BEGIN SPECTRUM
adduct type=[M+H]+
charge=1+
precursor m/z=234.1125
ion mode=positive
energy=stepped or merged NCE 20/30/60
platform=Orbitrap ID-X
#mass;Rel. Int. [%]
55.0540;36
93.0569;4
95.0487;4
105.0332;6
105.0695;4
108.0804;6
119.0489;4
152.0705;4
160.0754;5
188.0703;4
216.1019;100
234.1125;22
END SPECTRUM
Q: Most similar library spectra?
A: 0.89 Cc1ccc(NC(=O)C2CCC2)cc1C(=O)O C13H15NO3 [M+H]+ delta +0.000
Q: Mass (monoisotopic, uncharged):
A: 233.1052
Q: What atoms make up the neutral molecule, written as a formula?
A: C13H15NO3
Q: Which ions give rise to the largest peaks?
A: 216.1019 C13H14NO2+, 160.0754 C10H10NO+, 108.0804 C7H10N+, 105.0332 C7H5O+, 55.0540 C4H7+
Q: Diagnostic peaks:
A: 105.0332 = benzoyl
Q: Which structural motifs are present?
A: carboxylic acid, amide, benzene ring
Q: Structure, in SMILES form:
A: Cc1ccc(C(=O)O)cc1NC(=O)C1CCC1
